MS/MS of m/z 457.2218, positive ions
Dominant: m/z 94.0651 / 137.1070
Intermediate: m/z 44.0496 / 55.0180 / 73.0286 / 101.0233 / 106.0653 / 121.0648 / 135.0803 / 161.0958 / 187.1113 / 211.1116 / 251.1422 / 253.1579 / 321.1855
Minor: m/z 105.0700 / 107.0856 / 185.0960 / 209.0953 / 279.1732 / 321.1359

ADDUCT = [M+H-H2O]+
FORMULA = C26H34O8
FRAGMENTS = 253.1579 C18H21O+, 161.0958 C11H13O+, 135.0803 C9H11O+
SMILES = C12(C)CC(O)C3C(CC(C)C4=CC(=O)C=CC43C)C1CCC2(O)C(=O)COC(=O)CCC(=O)O
NAME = Methylprednisolone hemisuccinate
INSTRUMENT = Orbitrap ID-X
COLLISION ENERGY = stepped or merged NCE 20/30/60
